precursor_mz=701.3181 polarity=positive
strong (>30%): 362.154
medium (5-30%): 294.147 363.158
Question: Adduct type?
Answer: [2M+Na]+
Question: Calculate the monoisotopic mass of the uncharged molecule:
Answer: 339.1646
Question: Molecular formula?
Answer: C18H23F2NO3
Question: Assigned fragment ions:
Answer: 362.154 C18H23F2NNaO3+
Question: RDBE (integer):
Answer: 7
Question: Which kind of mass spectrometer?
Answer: Bruker timsTOF Pro 2
Question: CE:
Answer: 20/40/60 eV combined
Question: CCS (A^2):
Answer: 292.4
